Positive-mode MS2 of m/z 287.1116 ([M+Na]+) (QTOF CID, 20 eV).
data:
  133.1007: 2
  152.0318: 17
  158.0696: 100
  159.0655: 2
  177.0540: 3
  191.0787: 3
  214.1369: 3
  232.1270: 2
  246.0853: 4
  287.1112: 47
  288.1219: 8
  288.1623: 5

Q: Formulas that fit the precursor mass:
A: C12H16N4O3 (+0.5 ppm), C10H18F2N4S (+1.3 ppm), C7H16F4N4O2 (+5.5 ppm); 13 CHNOPSFCl formulas within 10 ppm
Q: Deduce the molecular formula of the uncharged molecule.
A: C12H16N4O3
Q: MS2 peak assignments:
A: 158.0696 C7H9N3Na+; 152.0318 C5H7NNaO3+
Q: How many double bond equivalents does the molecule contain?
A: 7
Q: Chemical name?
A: 1-(6-cyclopropylpyridazin-3-yl)-3-[(1,3-dioxolan-4-yl)methyl]urea
Q: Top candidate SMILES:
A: O=C(NCC1COCO1)Nc1ccc(C2CC2)nn1
